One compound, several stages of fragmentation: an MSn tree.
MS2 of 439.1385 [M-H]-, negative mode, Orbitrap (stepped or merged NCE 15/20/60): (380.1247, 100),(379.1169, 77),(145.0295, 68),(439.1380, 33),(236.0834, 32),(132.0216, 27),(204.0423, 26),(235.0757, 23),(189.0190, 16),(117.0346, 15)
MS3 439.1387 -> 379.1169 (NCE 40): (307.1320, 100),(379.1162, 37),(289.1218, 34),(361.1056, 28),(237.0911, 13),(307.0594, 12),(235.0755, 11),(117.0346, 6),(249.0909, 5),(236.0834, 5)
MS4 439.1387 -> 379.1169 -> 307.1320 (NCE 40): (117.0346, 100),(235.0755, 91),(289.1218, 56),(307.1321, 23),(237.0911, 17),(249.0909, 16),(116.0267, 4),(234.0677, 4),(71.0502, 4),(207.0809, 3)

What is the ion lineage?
C24H23O8- -(C2H4O2)-> C22H19O6- -(C2O3)-> C20H19O3-
Assigned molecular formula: C24H24O8
Which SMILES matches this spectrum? COC(=O)C1(Cc2ccc(O)c(CC3OC3(C)C)c2)OC(=O)C(O)=C1c1ccc(O)cc1
Molecule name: Butyrolactone III
